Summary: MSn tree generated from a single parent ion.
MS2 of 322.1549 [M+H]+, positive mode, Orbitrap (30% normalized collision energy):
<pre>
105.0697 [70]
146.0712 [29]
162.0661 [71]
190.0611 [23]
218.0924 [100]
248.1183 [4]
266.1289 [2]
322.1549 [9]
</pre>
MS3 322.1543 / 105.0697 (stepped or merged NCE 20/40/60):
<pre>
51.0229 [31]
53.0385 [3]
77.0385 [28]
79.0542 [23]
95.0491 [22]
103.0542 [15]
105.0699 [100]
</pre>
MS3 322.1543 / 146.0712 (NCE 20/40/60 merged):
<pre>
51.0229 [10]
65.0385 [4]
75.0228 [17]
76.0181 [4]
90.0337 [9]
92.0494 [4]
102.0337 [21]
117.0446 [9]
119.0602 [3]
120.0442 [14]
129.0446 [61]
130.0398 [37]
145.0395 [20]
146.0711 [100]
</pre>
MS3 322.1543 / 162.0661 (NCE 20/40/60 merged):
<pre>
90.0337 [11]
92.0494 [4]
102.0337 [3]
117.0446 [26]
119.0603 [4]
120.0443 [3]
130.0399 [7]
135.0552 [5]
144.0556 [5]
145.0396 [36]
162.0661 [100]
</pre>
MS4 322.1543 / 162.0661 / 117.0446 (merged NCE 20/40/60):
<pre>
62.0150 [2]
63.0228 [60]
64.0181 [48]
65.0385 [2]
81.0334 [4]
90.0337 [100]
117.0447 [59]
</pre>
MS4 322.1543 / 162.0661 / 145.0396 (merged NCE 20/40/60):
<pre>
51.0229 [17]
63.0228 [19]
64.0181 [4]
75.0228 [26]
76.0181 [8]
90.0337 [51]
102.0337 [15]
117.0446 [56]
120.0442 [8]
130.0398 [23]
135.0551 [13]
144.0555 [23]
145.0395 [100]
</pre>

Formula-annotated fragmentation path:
C19H20N3O2+, minus C11H11N3O2 gives C8H9+
C19H20N3O2+, minus C11H12O2 gives C8H8N3+
C19H20N3O2+, minus C11H12O gives C8H8N3O+, minus CH3NO gives C7H5N2+
C19H20N3O2+, minus C11H12O gives C8H8N3O+, minus H3N gives C8H5N2O+
1. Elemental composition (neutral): C19H19N3O2
2. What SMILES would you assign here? c1cccc2nc(C(=O)OCC)nc(NC(C)c3ccccc3)c12
